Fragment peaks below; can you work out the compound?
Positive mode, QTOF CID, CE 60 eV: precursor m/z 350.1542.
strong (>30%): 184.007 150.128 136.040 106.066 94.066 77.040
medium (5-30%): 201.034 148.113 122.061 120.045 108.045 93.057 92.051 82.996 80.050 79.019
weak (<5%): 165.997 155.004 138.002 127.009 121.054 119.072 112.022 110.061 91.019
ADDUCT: [M+H]+
FORMULA: C17H23N3O3S
SMILES: CCCCN(C(=O)c1[nH]c(C)c(S(N)(=O)=O)c1C)c1ccccc1
